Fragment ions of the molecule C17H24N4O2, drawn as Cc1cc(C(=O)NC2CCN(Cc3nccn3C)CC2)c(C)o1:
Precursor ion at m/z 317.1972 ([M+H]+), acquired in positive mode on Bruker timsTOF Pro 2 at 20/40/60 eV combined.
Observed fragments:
{"x": [81.0339, 95.0609, 123.0450, 178.1346, 191.1189, 192.1033, 217.0982, 235.1451, 317.1979], "rel": [4, 60, 100, 2, 2, 18, 5, 37, 75], "ann": ["C5H5O+", "C5H7N2+", "C7H7O2+", "C10H16N3+", "C11H15N2O+", "C11H14NO2+", "C12H13N2O2+", "C13H19N2O2+", "C17H25N4O2+"]}
